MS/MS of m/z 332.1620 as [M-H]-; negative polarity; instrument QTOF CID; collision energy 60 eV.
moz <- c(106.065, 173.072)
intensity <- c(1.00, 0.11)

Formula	C17H23N3O4
Rdbe	8
Smiles	Cc1cc(NC(=O)C2CCCN2C(=O)NC(C)C)ccc1C(=O)O
Name	2-methyl-4-[(2S)-1-[(propan-2-yl)carbamoyl]pyrrolidine-2-amido]benzoic acid
